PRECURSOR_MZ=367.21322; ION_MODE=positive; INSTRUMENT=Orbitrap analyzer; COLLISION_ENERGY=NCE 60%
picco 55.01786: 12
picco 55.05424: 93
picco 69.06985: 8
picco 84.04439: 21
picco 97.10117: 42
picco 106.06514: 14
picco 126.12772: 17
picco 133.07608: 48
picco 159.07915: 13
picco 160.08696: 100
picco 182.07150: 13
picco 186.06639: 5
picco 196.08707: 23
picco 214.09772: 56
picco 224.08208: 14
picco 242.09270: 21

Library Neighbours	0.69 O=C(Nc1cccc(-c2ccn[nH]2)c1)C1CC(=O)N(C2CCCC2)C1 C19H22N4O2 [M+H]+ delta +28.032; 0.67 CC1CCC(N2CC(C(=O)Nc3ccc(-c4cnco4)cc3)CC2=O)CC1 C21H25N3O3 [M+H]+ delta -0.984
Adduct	[M+H]+
Candidate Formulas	C21H26N4O2 (+1.0 ppm), C15H32Cl2N6 (-1.7 ppm), C16H27ClN8 (+3.3 ppm), C19H31N2O3P (-3.5 ppm); 21 CHNOPSFCl formulas within 5 ppm
Formula	C21H26N4O2
Smiles	CC1CCC(N2CC(C(=O)Nc3cn[nH]c3-c3ccccc3)CC2=O)CC1
